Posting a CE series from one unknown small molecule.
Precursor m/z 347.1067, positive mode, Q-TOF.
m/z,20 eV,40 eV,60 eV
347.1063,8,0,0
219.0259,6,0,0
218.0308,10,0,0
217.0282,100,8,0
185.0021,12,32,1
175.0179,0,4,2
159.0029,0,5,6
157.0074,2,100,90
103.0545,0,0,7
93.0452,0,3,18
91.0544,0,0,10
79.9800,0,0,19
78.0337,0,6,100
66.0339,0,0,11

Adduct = [M+H]+
Fragments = 185.0021 C6H5N2O3S+; 157.0074 C5H5N2O2S+; 79.9800 H2NO2S+; 78.0337 C5H4N+; 66.0339 C4H4N+
Formula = C17H18N2O4S
Smiles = COC(=O)c1ccc(S(=O)(=O)NC2(c3ccccc3)CCC2)cn1
